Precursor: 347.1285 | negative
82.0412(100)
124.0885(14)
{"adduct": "[M-H]-", "formula": "C17H21ClN4O2", "rdbe": "9", "smiles": "CC(C)n1nccc1NC(=O)NC1CCOC1c1ccc(Cl)cc1", "instrument": "Bruker timsTOF Pro 2", "collision_energy": "40 eV", "ccs": "189.1"}
